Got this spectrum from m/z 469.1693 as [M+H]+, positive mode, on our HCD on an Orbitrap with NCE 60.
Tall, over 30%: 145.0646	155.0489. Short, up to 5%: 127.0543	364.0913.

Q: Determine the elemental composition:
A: C27H24N4O2S
Q: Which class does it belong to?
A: Benzenoids > Naphthalenes > Naphthalenecarboxylic acids and derivatives
Q: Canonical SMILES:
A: O=C(Nc1ccccc1-c1cn2c(CN3CCC(O)C3)csc2n1)c1ccc2ccccc2c1
